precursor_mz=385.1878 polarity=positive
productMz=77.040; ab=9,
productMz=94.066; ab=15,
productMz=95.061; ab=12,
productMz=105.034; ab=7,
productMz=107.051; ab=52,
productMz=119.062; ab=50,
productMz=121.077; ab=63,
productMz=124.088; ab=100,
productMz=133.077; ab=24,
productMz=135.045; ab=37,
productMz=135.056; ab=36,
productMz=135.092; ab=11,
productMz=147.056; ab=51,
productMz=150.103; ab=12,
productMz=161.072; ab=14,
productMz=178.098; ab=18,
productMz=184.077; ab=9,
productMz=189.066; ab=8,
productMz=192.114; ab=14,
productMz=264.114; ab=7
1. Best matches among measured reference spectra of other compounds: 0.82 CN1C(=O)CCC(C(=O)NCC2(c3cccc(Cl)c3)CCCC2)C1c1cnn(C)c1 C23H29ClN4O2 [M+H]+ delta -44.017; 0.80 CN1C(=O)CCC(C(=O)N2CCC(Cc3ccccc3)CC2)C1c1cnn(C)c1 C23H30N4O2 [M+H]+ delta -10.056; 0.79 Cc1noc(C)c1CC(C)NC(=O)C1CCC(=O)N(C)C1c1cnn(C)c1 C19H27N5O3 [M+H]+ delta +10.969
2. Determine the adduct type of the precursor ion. [M+H]+
3. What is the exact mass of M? 384.1798
4. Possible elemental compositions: C17H33FO4S2 (+0.2 ppm), C20H24N4O4 (+2.0 ppm), C17H28ClF3N2O2 (+3.6 ppm), C13H21FN10O3 (+6.0 ppm); 85 CHNOPSFCl formulas within 10 ppm
5. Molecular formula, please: C20H24N4O4
6. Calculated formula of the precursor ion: C20H25N4O4+
7. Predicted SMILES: CN(Cc1ccc(C(=O)O)cc1)C(=O)C1CCC(=O)N(C)C1c1cnn(C)c1
8. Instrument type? Bruker timsTOF Pro 2
9. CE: 60 eV
10. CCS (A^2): 186.1
